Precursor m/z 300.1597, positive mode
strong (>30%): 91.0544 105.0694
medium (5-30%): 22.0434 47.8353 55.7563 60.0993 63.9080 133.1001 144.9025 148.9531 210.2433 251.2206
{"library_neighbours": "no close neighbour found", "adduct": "[M+H]+", "neutral_mass": "299.1521", "candidate_formulas": "C18H21NO3 (+0.9 ppm), C15H22FNO4 (-2.9 ppm), C16H18FN5 (-7.4 ppm), C11H26NO6P (+8.9 ppm); 26 CHNOPSFCl formulas within 10 ppm", "formula": "C18H21NO3", "precursor_ion": "C18H22NO3+", "diagnostic_ions": "91.0544 = benzyl/tropylium", "smiles": "CN(C(=O)c1occ2c1CCC2)C(CCO)c1ccccc1", "instrument": "Bruker timsTOF Pro 2", "collision_energy": "40 eV", "ccs": "249.8"}
